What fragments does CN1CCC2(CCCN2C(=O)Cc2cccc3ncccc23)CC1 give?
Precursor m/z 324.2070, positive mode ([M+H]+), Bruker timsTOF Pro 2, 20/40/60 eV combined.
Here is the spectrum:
m/z 324.2072(999) C20H26N3O+, 281.1652(413) C18H21N2O+, 142.0657(270) C10H8N+, 170.0607(219) C11H8NO+, 143.0729(170) C10H9N+, 95.0858(55) C7H11+, 96.0827(29) C6H10N+, 155.1546(26) C9H19N2+, 138.1282(25) C9H16N+, 115.0546(22), 141.0578(20) C10H7N+.
CCS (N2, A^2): 177.0
